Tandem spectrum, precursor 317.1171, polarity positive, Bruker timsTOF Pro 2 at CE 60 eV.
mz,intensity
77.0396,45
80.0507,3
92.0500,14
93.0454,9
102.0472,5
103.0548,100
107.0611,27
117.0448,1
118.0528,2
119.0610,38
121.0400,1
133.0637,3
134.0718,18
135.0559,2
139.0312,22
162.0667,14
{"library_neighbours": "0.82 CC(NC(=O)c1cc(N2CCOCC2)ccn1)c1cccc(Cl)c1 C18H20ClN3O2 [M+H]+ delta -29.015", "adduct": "[M+H]+", "formula": "C16H17ClN4O", "smiles": "CC(NC(=O)N1CCc2nccnc2C1)c1cccc(Cl)c1"}
